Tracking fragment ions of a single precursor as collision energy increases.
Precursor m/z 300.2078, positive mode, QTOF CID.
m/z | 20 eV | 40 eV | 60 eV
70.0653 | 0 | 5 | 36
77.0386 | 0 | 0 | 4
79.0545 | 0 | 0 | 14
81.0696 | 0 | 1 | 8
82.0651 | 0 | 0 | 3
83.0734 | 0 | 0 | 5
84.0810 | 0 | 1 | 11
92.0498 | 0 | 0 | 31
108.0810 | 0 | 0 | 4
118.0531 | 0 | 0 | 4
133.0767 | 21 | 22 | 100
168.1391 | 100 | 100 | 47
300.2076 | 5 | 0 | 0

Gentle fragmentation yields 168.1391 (C10H18NO+) as the main ion, while stronger fragmentation makes 133.0767 (C8H9N2+) the main ion.
ADDUCT: [M+H]+
FORMULA: C18H25N3O
SMILES: C=CCCC(O)CN1CCCC1c1nc2ccccc2n1C
NAME: 1-[2-(1-methyl-1H-1,3-benzodiazol-2-yl)pyrrolidin-1-yl]hex-5-en-2-ol
